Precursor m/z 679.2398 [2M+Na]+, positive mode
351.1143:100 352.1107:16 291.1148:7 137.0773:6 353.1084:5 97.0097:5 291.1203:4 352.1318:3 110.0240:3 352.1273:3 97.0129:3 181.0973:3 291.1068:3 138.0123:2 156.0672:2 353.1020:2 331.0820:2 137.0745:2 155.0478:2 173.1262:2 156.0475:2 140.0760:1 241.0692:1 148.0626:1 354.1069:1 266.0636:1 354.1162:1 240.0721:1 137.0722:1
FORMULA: C18H20N2O2S
FRAGMENTS: 110.0240 C5H4NO2+; 97.0097 C5H5S+
GROUPS: amide, lactam, benzene ring, thiophene
SMILES: O=C1CCC(C(=O)N(CCc2ccccc2)Cc2cccs2)N1
INSTRUMENT: Bruker timsTOF Pro 2
COLLISION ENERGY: 60 eV
CCS: 250.6
